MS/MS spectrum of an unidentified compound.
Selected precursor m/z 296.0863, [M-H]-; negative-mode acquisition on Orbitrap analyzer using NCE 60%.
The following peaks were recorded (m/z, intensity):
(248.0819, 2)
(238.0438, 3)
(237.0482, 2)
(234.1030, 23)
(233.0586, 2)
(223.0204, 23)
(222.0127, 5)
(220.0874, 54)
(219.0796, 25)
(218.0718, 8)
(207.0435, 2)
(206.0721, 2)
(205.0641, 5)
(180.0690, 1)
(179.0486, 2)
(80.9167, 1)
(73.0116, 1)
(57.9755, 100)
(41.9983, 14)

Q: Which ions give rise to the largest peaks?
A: 234.1030 C15H12N3-; 223.0204 C12H5N3S-; 222.0127 C12H4N3S-; 220.0874 C14H10N3-; 219.0796 C14H9N3-; 218.0718 C14H8N3-; 57.9755 CNS-
Q: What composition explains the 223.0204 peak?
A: C12H5N3S-
Q: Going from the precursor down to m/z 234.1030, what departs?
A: CH2OS
Q: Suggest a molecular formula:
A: C16H15N3OS
Q: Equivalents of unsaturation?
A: 11
Q: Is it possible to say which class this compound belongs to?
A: Benzoxazines
Q: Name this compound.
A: Tanaproget
Q: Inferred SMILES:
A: Cn1c(C#N)ccc1-c1ccc2c(c1)C(C)(C)OC(=S)N2
